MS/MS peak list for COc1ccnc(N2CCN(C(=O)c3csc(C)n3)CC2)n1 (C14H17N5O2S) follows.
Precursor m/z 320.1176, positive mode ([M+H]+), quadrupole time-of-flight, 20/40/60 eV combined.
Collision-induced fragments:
intense, over 30% | 126.001; 320.118
moderate, 5 to 30% | 98.006; 125.017; 152.082; 169.044
faint, up to 5% | 84.974; 109.040; 193.109; 302.106
Ion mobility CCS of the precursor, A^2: 169.0
